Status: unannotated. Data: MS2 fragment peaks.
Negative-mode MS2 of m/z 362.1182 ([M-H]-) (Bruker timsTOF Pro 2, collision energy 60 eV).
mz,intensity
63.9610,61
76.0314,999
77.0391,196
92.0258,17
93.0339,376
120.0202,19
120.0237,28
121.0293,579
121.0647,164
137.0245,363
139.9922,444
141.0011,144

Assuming [M-H]-, subtracting the adduct gives 362.1182 + 1.0073 = 363.1255 Da for the neutral.
Considering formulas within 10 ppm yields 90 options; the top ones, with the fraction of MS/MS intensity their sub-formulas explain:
C17H21N3O4S +0.5 ppm, 100%
C10H21N9O2S2 -1.3 ppm, 100%
C14H22FN3O5S -2.6 ppm, 100%
C12H22ClN7O2S +2.9 ppm, 100%
Coverage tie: C17H21N3O4S and C10H21N9O2S2. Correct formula C17H21N3O4S, mass error +0.5 ppm, RDBE 9.
With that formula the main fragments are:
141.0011 C6H5O2S-, loss of C11H15N3O2
121.0293 C7H5O2-, loss of C10H15N3O2S
93.0339 C6H5O-, loss of C11H15N3O3S
77.0391 C6H5-, loss of C11H15N3O4S
76.0314 C6H4-, loss of C11H16N3O4S
Spectrum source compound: CCC(C)n1ncc(NS(=O)(=O)c2ccc(C(=O)O)cc2)c1C1CC1, C17H21N3O4S.
